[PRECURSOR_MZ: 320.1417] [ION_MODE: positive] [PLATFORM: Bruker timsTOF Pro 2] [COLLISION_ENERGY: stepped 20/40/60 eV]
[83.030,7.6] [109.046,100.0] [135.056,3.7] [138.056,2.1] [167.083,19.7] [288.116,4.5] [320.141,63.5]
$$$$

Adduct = [M+H]+
Neutral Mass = 319.1332
Formula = C16H18FN3O3
Precursor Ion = C16H19FN3O3+
Smiles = COC(=O)c1c(C)nn(CC(=O)NCc2ccccc2F)c1C
Name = methyl 1-({[(2-fluorophenyl)methyl]carbamoyl}methyl)-3,5-dimethyl-1H-pyrazole-4-carboxylate
